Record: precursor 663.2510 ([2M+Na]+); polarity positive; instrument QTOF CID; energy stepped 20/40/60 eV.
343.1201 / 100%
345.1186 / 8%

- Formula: C15H20N4O2S
